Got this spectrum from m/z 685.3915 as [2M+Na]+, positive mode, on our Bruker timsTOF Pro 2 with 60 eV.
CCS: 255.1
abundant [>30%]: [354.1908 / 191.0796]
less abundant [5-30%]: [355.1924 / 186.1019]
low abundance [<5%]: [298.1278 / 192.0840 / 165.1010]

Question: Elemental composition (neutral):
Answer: C17H25N5O2
Question: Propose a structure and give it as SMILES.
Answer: CC(C)(C)n1cc(C#N)cc1NC(=O)NCC1(C(N)=O)CCCC1
